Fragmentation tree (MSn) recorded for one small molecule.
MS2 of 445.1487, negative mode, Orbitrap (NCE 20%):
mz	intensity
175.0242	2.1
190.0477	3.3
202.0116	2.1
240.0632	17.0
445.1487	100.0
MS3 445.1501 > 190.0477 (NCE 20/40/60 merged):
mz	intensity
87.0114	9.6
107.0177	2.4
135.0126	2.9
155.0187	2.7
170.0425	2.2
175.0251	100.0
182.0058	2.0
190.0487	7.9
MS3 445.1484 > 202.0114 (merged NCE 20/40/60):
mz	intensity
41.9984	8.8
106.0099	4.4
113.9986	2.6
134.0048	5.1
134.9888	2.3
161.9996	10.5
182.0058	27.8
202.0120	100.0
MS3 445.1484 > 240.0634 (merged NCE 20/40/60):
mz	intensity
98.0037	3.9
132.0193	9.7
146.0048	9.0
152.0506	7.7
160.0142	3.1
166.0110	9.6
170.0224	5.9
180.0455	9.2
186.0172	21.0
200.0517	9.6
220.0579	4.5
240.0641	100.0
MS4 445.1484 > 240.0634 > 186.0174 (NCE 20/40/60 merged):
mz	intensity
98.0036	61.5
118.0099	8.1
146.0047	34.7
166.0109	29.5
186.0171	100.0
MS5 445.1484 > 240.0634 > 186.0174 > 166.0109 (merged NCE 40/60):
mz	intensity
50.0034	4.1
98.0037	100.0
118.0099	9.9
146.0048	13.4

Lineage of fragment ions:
C22H20F3N4O3- -(C11H14FN3O3)-> C11H6F2N-
Adduct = [M-H]-
Formula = C22H21F3N4O3
Smiles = COc1ccc(C(F)(F)F)cc1NC(=O)C1CCCN(c2ccc(-c3ccco3)nn2)C1
